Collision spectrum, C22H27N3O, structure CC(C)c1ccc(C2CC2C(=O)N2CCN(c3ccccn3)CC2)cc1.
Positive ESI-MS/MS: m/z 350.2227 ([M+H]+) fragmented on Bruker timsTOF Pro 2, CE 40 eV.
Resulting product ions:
115.054:2(C9H7+) 117.070:20(C9H9+) 121.077:24(C7H9N2+) 127.055:30(C10H7+) 145.065:100(C10H9O+) 164.119:19(C9H14N3+)
